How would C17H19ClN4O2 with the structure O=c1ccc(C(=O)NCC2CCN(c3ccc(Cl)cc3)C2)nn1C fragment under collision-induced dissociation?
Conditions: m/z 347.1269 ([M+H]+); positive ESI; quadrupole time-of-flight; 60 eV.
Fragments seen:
# TALL (30-100%)
95.013, 109.029, 109.040, 111.000, 137.035, 138.011, 140.027, 158.097
# MEDIUM (5-30%)
77.039, 94.005, 104.050, 105.058, 130.065, 139.051, 144.081, 156.081, 192.058
Ion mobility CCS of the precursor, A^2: 185.7
